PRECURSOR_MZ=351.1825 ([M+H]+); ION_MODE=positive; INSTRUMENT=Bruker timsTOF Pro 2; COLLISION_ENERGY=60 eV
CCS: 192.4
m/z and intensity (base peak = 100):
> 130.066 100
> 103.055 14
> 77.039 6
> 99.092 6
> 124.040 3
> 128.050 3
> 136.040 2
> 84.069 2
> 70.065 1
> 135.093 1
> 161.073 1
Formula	C20H22N4O2
Smiles	O=C(O)c1cccnc1CN1CCN(Cc2cc3ccccc3[nH]2)CC1
Name	2-({4-[(1H-indol-2-yl)methyl]piperazin-1-yl}methyl)pyridine-3-carboxylic acid
